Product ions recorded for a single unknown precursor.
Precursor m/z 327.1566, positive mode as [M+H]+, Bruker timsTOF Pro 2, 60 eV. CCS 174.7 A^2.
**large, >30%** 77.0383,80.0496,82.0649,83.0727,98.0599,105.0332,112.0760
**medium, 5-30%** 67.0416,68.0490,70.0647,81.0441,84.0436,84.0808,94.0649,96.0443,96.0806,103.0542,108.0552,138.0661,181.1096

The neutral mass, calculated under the [M+H]+ assumption, is 327.1566 - 1.0073 = 326.1493 Da.
A 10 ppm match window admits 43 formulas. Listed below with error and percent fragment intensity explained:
C16H18N6O2 +0.6 ppm, 100%
C13H19FN6O3 -2.9 ppm, 100%
C14H23N4O3P -4.5 ppm, 100%
C15H22N2O6 +4.7 ppm, 97%
C15H23ClN4O2 -5.0 ppm, 100%
Tie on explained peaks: C16H18N6O2 vs C13H19FN6O3. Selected C16H18N6O2 at +0.6 ppm, RDBE 11.
Fragment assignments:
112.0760 C6H10NO+, loss of C10H9N5O
98.0599 C5H8NO+, loss of C11H11N5O
83.0727 C5H9N+, loss of C11H10N5O2
82.0649 C5H8N+, loss of C11H11N5O2
80.0496 C5H6N+, loss of C11H13N5O2
77.0383 C6H5+, loss of C10H14N6O2; phenyl
70.0647 C4H8N+, loss of C12H11N5O2
Each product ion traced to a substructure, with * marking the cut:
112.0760 *CC1CN(C*)CCO1
77.0383 *c1ccccc1
Structure: c1ccc(-c2nnc(CN3CCOC(Cn4ccnn4)C3)o2)cc1 (C16H18N6O2).
